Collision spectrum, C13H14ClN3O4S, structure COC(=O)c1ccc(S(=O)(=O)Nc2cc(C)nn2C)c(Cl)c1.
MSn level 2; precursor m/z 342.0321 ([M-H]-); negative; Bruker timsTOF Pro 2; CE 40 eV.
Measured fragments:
**Dominant, 30-100%** 125.988, 168.056, 183.080, 218.049, 219.056, 227.070, 247.041, 278.071
Ion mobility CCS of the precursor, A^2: 176.6
